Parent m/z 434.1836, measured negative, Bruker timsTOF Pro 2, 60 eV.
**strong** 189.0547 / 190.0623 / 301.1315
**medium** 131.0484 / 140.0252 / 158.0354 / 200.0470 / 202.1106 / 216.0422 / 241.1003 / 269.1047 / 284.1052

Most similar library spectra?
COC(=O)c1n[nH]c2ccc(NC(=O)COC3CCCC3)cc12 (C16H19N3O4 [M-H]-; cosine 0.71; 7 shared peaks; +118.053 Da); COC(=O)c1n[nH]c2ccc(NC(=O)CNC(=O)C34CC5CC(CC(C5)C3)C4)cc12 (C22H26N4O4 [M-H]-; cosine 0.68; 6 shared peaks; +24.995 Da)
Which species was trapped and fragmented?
[M-H]-
Neutral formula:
C23H25N5O4
Write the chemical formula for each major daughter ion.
301.1315 C15H17N4O3-; 284.1052 C15H14N3O3-; 269.1047 C14H13N4O2-; 216.0422 C10H6N3O3-; 200.0470 C10H6N3O2-; 190.0623 C9H8N3O2-; 158.0354 C8H4N3O-; 140.0252 C8H2N3-
Connectivity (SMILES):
COC(=O)c1n[nH]c2ccc(NC(=O)C3(NC(=O)NCc4ccccc4)CCCC3)cc12
